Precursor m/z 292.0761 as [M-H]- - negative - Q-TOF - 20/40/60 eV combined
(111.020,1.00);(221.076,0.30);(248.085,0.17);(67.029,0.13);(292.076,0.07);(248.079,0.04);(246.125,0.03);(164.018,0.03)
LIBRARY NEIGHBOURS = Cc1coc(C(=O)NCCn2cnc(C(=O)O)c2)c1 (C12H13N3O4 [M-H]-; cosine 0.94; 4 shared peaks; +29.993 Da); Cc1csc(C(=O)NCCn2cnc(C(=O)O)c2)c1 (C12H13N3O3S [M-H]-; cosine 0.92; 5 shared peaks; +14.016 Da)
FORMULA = C13H15N3O3S
FRAGMENTS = 248.085 C12H14N3OS-; 111.020 C4H3N2O2-; 67.029 C3H3N2-
GROUPS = carboxylic acid; amide; thiophene; imidazole
SMILES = CCc1ccsc1C(=O)NCCn1cnc(C(=O)O)c1
